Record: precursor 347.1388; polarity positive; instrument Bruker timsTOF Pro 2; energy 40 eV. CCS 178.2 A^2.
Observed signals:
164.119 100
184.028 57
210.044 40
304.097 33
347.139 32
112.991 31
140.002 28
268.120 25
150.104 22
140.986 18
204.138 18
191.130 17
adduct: [M+H]+
neutral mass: 346.1309
precursor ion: C16H20ClN6O+
fragments: 304.097 C14H15ClN5O+, 268.120 C14H14N5O+, 210.044 C9H9ClN3O+, 184.028 C7H7ClN3O+, 164.119 C9H14N3+, 140.986 C5H2ClN2O+, 140.002 C5H3ClN3+, 112.991 C4H2ClN2+
formula: C16H19ClN6O
rdbe: 10
groups: amide; aniline nitrogen; piperazine; pyrazole; pyrimidine; aryl chloride
smiles: CC1(c2cc(N3CCN(C(=O)c4ncncc4Cl)CC3)[nH]n2)CC1
